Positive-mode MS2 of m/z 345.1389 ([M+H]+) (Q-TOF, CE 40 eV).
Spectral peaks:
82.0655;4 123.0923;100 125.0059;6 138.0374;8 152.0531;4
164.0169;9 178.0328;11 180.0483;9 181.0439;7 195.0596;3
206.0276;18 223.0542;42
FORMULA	C17H20N4O2S
SMILES	Cc1ccc(-c2nc(C)c(C(=O)NC(C)c3cnn(C)c3C)s2)o1
NAME	N-[1-(1,5-dimethyl-1H-pyrazol-4-yl)ethyl]-4-methyl-2-(5-methylfuran-2-yl)-1,3-thiazole-5-carboxamide
